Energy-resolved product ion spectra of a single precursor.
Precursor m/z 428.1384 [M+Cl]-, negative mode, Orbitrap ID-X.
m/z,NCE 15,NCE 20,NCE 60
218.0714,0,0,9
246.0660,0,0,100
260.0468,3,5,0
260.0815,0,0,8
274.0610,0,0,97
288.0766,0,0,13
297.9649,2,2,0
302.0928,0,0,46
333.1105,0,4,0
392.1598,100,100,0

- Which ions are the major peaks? 392.1598 C22H22N3O4-; 302.0928 C18H12N3O2-
- Composition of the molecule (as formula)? C22H23N3O4
- Chemical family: Diazanaphthalenes / Benzodiazines
- Which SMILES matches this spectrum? COCCOc1cc2ncnc(Nc3cccc(C#C)c3)c2cc1OCCOC
- Chemical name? Erlotinib
